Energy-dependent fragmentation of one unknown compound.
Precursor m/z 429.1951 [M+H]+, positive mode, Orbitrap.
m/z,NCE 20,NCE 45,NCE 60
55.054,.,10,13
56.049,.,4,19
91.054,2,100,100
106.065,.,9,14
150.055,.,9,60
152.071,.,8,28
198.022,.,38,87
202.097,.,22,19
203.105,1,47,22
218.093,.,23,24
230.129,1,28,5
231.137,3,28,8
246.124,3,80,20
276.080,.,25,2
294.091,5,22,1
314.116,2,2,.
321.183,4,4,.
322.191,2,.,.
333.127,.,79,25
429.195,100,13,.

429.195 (C22H29N4O3S+) is most intense at low collision energy but is overtaken by 91.054 (C7H7+) at high collision energy.
Formula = C22H28N4O3S
Smiles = CCN(Cc1ccccc1)S(=O)(=O)c1c(C)c(-c2nnc(C3CCC3)o2)n(C)c1C
